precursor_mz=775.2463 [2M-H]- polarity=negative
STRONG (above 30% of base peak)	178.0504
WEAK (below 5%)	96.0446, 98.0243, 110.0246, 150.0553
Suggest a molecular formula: C19H20N2O7. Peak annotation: 178.0504 C9H8NO3-; 150.0553 C8H8NO2-; 98.0243 C4H4NO2-; 96.0446 C5H6NO-. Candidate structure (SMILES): N1(c2ccc(OC)c(OC)c2)CC(C(=O)NCc2ccc(C(=O)O)o2)CC1=O. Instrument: Bruker timsTOF Pro 2. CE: 60 eV. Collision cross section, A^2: 268.3.
